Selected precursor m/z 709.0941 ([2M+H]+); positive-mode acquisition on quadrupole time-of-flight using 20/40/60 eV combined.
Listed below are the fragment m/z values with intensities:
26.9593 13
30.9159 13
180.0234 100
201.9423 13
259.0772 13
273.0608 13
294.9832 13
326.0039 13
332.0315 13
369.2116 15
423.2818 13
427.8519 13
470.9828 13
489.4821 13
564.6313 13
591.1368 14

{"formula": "C15H15ClN2O4S", "rdbe": "9", "smiles": "CN(Cc1ccco1)S(=O)(=O)c1cc2c(cc1Cl)CCC(=O)N2"}
